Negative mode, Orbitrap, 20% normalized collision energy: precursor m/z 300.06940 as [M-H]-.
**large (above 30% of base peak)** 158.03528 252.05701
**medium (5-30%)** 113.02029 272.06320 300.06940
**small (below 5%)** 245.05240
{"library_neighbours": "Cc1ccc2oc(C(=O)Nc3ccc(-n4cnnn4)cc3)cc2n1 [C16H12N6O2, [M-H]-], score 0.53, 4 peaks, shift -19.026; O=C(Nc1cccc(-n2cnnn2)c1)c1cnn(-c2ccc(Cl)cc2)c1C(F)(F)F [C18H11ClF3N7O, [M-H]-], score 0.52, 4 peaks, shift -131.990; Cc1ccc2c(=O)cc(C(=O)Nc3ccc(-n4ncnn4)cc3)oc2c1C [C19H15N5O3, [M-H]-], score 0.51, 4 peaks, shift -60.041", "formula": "C14H9F2N5O", "precursor_ion": "C14H8F2N5O-", "fragments": "113.02029 C6H3F2-", "smiles": "O=C(Nc1ccc(-n2cnnn2)cc1)c1ccc(F)cc1F", "name": "2,4-difluoro-N-[4-(1H-tetrazol-1-yl)phenyl]benzamide"}
